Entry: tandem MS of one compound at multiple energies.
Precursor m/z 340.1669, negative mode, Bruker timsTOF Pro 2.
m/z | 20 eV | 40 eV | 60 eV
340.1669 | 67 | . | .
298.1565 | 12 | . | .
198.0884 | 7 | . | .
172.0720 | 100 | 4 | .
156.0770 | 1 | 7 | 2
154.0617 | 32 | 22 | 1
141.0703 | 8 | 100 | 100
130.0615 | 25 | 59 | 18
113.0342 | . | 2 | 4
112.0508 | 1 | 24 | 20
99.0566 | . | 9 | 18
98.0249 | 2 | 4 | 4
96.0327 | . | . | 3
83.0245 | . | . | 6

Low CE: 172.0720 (C6H10N3O3-) most intense. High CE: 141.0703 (C11H9-) most intense.
Q: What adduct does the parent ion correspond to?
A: [M-H]-
Q: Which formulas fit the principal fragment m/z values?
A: 298.1565 C17H20N3O2-; 172.0720 C6H10N3O3-; 154.0617 C6H8N3O2-; 141.0703 C11H9-; 130.0615 C4H8N3O2-; 112.0508 C4H6N3O-; 99.0566 C4H7N2O-
Q: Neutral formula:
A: C19H23N3O3
Q: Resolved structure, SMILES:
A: c1cccc2cc(CC(C)NC(=O)CNC(=O)CNC(C)=O)ccc12
